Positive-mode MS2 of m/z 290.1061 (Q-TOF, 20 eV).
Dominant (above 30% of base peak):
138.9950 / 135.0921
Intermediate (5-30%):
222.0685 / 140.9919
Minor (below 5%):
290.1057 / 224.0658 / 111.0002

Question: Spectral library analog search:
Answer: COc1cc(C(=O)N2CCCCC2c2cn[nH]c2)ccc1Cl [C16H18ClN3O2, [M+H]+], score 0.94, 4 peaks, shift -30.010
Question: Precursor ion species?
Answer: [M+H]+
Question: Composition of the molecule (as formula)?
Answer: C15H16ClN3O
Question: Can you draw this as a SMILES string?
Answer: C1CCCC(c2cn[nH]c2)N1C(=O)c1ccc(Cl)cc1
